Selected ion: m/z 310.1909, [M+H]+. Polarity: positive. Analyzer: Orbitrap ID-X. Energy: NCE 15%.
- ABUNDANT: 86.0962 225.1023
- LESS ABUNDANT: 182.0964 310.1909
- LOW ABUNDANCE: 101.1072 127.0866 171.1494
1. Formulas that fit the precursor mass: C19H23N3O (-1.6 ppm), C11H25ClFN7 (-2.5 ppm), C14H23F4N3 (+2.6 ppm); 6 CHNOPSFCl formulas within 5 ppm
2. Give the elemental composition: C19H23N3O
3. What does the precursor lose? C5H11N (piperidine) to 225.1023
4. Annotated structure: O=C(NC(Cc1ccccn1)c1ccccc1)N1CCCCC1
